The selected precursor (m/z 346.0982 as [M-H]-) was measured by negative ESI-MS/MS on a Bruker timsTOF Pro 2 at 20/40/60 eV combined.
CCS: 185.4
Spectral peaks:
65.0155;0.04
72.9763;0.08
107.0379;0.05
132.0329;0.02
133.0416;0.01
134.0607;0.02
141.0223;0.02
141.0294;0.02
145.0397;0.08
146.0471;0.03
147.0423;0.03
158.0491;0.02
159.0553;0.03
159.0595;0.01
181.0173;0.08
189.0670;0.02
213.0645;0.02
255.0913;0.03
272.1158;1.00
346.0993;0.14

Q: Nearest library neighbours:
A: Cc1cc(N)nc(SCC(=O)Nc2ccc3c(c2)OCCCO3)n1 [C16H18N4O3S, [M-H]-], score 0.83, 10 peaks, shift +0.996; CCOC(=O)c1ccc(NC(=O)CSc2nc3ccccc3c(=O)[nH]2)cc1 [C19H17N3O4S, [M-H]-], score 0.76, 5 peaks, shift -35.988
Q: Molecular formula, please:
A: C15H17N5O3S
Q: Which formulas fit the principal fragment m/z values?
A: 181.0173 C6H5N4OS-, 107.0379 C4H3N4-, 72.9763 C2HOS-
Q: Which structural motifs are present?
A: amide, thioether, benzene ring, pyrimidine
Q: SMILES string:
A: Nc1cc(N)nc(SCC(=O)Nc2ccc3c(c2)OCCCO3)n1
